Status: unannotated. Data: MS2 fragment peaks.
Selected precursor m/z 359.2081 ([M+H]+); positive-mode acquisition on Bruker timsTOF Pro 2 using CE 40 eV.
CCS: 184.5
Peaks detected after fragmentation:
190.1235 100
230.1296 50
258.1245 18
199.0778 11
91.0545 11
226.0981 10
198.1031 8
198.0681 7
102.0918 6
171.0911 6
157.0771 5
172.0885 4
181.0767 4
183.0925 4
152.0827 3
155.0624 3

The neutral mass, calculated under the [M+H]+ assumption, is 359.2081 - 1.0073 = 358.2008 Da.
My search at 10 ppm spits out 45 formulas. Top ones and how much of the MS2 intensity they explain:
C19H26N4O3 +0.9 ppm, 100%
C17H31N2O4P -3.7 ppm, 91%
C15H22N10O +8.4 ppm, 96%
The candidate C19H26N4O3 wins on explained fragment intensity; error +0.9 ppm, RDBE 9.
Candidate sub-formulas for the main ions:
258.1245 C14H16N3O2+, loss of C5H11NO
230.1296 C13H16N3O+, loss of C6H11NO2
226.0981 C13H12N3O+, loss of C6H15NO2
199.0778 C13H11O2+, loss of C6H16N4O
198.1031 C12H12N3+, loss of C7H15NO3
190.1235 C12H16NO+, loss of C7H11N3O2
91.0545 C7H7+, loss of C12H20N4O3; benzyl/tropylium
Fragment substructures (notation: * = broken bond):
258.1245 *C(C(=O)Nc1cnn(CCOC)c1)c1ccccc1
230.1296 *CCn1cc(NC(=O)C(*)c2ccccc2)cn1
226.0981 *CCn1cc(NC(=O)C(*)c2ccccc2)cn1
190.1235 *C(c1ccccc1)N1CCC(O)CC1
Taken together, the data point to COCCn1cc(NC(=O)C(c2ccccc2)N2CCC(O)CC2)cn1 (C19H26N4O3).
